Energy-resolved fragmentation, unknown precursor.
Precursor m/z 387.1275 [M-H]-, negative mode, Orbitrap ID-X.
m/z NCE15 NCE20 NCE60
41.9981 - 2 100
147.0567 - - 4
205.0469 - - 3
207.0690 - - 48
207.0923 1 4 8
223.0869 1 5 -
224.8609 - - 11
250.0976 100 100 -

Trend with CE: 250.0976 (C15H12N3O-) dominant early, 41.9981 (CNO-) dominant late.
Which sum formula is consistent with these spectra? C22H17FN4O2. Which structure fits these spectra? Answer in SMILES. O=C(Nc1ccccc1F)NC1N=C(c2ccccc2)c2ccccc2NC1=O.
